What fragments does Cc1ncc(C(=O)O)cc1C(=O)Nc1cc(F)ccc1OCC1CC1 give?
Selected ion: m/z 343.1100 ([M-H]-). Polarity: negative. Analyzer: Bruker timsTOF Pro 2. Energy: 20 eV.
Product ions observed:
| m/z | rel. int. |
|---|---|
| 227.0619 | 4 |
| 244.0660 | 37 |
| 245.0732 | 45 |
| 299.1202 | 100 |
| 343.1106 | 52 |
